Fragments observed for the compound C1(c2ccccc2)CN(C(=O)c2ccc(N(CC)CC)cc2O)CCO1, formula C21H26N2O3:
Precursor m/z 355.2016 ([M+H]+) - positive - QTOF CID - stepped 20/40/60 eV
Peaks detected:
164.0712 = 999 "C9H10NO2+"
355.2020 = 642 "C21H27N2O3+"
192.1024 = 547 "C11H14NO2+"
136.0396 = 87 "C7H6NO2+"
108.0446 = 82 "C6H6NO+"
80.0495 = 71 "C5H6N+"
163.0631 = 57 "C9H9NO2+"
136.0760 = 36 "C8H10NO+"
135.0680 = 34 "C8H9NO+"
134.0602 = 29 "C8H8NO+"
108.0808 = 25 "C7H10N+"
148.0395 = 24 "C8H6NO2+"
107.0730 = 20 "C7H9N+"
CCS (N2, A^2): 194.5
